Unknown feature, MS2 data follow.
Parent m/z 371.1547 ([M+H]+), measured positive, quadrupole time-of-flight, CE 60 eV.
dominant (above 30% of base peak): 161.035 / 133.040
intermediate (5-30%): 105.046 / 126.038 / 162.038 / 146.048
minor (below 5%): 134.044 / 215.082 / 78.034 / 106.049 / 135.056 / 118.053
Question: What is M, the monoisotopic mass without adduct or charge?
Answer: 370.1463
Question: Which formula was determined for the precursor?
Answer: C19H23N4O2S+
Question: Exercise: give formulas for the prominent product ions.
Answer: 161.035 C8H5N2O2+, 146.048 C8H6N2O+, 133.040 C7H5N2O+, 126.038 C6H8NS+, 105.046 C6H5N2+
Question: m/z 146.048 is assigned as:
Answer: C8H6N2O+
Question: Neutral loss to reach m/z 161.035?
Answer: C11H18N2S
Question: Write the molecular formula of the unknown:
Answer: C19H22N4O2S
Question: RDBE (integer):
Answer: 11
Question: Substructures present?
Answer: amide, benzene ring, imidazole, thiazole
Question: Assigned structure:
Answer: Cc1csc(CCN(C)C(=O)c2ccc3c(c2)[nH]c(=O)n3CC2CC2)n1
